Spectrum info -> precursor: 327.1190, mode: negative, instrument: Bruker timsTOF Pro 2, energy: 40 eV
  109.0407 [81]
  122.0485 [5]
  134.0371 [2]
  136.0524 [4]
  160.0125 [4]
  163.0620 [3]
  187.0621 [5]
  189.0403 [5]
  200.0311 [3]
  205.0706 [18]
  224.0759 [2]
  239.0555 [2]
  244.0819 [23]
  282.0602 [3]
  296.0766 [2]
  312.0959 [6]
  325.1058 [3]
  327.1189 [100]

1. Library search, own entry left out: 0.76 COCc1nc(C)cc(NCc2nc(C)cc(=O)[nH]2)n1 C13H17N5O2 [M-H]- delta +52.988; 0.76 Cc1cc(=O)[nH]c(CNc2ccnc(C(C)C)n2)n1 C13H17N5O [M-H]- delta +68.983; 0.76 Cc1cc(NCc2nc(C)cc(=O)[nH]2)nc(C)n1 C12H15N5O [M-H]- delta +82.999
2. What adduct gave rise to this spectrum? [M-H]-
3. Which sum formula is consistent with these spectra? C13H15F3N6O
4. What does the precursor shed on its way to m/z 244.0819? C4H5NO
5. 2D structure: Cc1cc(=O)[nH]c(CNc2nc(N(C)C)cc(C(F)(F)F)n2)n1
